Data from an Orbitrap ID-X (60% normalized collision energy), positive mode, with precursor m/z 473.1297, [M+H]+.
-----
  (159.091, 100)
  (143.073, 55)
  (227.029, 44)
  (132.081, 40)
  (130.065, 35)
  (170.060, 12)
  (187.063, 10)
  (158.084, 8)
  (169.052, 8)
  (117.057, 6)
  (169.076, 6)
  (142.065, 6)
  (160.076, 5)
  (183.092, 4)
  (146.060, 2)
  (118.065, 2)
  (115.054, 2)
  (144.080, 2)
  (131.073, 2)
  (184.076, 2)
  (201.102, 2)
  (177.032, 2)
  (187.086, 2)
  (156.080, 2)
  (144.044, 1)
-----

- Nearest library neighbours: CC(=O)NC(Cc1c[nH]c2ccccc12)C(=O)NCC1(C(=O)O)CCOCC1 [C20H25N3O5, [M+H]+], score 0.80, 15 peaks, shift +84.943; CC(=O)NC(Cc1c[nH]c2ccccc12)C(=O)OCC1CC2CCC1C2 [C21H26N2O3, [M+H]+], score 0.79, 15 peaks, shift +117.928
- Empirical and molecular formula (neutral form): C22H18F6N2O3
- Name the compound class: Carboxylic acids and derivatives / Amino acids, peptides, and analogues
- Tentative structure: c12ccccc1c(CC(NC(C)=O)C(=O)OCc1cc(C(F)(F)F)cc(C(F)(F)F)c1)c[nH]2
